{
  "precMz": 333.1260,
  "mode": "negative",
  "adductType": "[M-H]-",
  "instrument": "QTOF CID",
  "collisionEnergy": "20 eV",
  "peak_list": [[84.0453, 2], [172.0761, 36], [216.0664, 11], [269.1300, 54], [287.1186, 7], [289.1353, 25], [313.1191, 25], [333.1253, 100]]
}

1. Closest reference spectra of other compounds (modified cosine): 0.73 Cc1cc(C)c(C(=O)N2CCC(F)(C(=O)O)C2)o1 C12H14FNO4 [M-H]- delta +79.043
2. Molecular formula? C17H19FN2O4
3. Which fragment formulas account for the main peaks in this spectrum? 313.1191 C17H17N2O4-, 269.1300 C16H17N2O2-, 172.0761 C11H10NO-
4. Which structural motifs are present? carboxylic acid; amide; benzene ring; piperidine; aryl fluoride
5. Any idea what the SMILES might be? O=C(O)c1ccc(NC(=O)C2CCCN(C(=O)C3CC3)C2)c(F)c1
